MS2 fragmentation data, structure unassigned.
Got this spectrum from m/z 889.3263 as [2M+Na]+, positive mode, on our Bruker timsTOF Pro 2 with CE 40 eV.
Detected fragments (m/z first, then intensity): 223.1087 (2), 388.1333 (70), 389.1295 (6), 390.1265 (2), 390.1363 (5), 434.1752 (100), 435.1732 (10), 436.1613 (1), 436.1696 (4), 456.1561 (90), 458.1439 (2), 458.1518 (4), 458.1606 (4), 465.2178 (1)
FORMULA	C21H27N3O5S
SMILES	C1CC2(CCC1C)NC(=O)N(CC(=O)Nc1sc3c(c1C(=O)OCC)CCC3)C2=O
